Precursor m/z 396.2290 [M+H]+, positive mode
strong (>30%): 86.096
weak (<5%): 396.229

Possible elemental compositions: C10H28F3N9O4 (+0.2 ppm), C23H29N3O3 (+2.1 ppm), C17H31F2N3O5 (-3.7 ppm); 29 CHNOPSFCl formulas within 5 ppm. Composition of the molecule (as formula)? C23H29N3O3. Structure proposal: CCOC(=O)Nc1ccc2c(c1)N(C(=O)CN(CC)CC)c1ccccc1CC2. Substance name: CINPA1. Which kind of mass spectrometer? Orbitrap ID-X. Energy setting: NCE 30%.
